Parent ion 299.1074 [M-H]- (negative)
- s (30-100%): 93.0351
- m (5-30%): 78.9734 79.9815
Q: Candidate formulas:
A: C13H20N2O4S (+1.0 ppm), C10H19ClF2N4O2 (-5.9 ppm), C15H21ClO4 (+6.1 ppm), C12H23F2O2PS (+7.4 ppm), C9H22ClN4O3P (+9.6 ppm); 45 CHNOPSFCl formulas within 10 ppm
Q: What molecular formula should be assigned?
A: C13H20N2O4S
Q: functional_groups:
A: alcohol, tertiary amine, sulfonamide, benzene ring, pyrrolidine
Q: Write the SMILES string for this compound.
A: c1ccc(OCC(O)CN2CCC(S(N)(=O)=O)C2)cc1
Q: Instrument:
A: Bruker timsTOF Pro 2
Q: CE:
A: 60 eV
Q: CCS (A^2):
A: 172.3
